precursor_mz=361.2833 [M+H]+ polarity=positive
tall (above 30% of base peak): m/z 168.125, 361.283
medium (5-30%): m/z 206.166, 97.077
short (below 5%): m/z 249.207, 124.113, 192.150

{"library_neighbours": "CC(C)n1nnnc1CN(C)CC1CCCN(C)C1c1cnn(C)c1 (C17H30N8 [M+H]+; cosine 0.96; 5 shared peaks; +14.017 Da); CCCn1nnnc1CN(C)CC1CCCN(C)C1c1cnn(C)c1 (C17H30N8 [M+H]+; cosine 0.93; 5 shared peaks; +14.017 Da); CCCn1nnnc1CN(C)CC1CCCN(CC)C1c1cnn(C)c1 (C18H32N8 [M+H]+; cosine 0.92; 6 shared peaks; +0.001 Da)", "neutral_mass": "360.2750", "candidate_formulas": "C17H37ClN6 (-2.2 ppm), C18H32N8 (+2.9 ppm), C17H36N4O4 (+6.6 ppm), C20H41O3P (-9.2 ppm); 10 CHNOPSFCl formulas within 10 ppm", "formula": "C18H32N8", "smiles": "CCN1CCCC(CN(C)Cc2nnnn2C(C)C)C1c1cnn(C)c1", "instrument": "Bruker timsTOF Pro 2", "collision_energy": "20 eV", "ccs": "189.0"}
